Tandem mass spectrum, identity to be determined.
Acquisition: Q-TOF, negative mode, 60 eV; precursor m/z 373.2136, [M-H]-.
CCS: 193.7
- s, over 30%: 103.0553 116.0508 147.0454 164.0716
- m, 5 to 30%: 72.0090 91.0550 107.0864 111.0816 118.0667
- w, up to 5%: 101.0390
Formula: C21H30N2O4
Smiles: O=C(NC(Cc1ccccc1)C(=O)N1CCOCC1)C(O)C1CCCCC1
Name: 2-cyclohexyl-2-hydroxy-N-[1-(morpholin-4-yl)-1-oxo-3-phenylpropan-2-yl]acetamide
